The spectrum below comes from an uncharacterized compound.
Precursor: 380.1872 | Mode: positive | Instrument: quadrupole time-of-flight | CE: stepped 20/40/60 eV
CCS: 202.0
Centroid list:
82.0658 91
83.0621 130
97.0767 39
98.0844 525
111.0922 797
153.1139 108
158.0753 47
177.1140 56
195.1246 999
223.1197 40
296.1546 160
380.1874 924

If [M+H]+ is correct, the neutral compound is 380.1872 - 1.0073 = 379.1799 Da.
formula_candidates=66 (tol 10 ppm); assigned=C16H25N7O2S; error=+2.3 ppm; rdbe=8
Top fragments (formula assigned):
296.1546 C13H22N5OS+, loss of C3H4N2O
195.1246 C9H15N4O+, loss of C7H11N3OS
153.1139 C7H13N4+, loss of C9H13N3O2S
111.0922 C6H11N2+, loss of C10H15N5O2S
98.0844 C5H10N2+, loss of C11H16N5O2S
83.0621 C4H7N2+, loss of C12H19N5O2S
82.0658 C5H8N+, loss of C11H18N6O2S
Which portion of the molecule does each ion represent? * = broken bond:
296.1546 *CN1CCN(CC(=O)Nc2nnc(C(C)(C)C)s2)CC1
195.1246 *CN1CCN(Cc2noc(C)n2)CC1
111.0922 *CN1CCN(C*)CC1
83.0621 *N1CCN(*)CC1
Note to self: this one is Cc1nc(CN2CCN(CC(=O)Nc3nnc(C(C)(C)C)s3)CC2)no1, C16H25N7O2S.
